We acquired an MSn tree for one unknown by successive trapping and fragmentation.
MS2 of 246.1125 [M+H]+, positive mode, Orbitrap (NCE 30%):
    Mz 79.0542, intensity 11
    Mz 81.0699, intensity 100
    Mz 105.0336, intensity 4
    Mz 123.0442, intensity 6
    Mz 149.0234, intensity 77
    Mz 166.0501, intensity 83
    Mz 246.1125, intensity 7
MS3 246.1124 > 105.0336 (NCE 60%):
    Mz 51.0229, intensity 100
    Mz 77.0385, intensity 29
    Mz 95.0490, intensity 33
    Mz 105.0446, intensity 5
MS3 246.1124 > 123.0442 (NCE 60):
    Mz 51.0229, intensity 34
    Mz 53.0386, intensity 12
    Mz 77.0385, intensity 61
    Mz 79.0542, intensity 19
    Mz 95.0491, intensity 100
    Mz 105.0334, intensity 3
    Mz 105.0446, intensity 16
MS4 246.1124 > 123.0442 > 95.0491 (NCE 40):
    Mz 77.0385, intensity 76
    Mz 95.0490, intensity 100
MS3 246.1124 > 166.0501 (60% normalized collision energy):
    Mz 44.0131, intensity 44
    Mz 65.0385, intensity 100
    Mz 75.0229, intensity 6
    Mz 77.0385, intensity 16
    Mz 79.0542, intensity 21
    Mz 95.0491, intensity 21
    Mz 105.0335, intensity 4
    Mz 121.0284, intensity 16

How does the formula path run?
C14H16NO3+ -(C7H11NO2)-> C7H5O+
C14H16NO3+ -(C7H9NO)-> C7H7O2+ -(CO)-> C6H7O+
C14H16NO3+ -(C6H8)-> C8H8NO3+
Predicted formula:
C14H15NO3
Connectivity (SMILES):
C1CC=CCC1NC(=O)c1cccc(C(=O)O)c1
